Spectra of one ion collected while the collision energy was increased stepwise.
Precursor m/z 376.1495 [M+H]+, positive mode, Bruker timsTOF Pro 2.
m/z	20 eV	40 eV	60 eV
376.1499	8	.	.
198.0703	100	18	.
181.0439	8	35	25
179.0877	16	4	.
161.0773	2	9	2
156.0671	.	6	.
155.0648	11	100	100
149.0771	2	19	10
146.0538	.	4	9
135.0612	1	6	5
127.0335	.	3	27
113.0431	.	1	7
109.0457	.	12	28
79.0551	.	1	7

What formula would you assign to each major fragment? 179.0877 C11H12FO+, 149.0771 C10H10F+, 109.0457 C7H6F+
Give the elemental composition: C19H22FN3O2S
Structure, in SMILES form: O=C(Nc1nc2c(s1)CCCC2)NC1(c2cccc(F)c2)CCOCC1
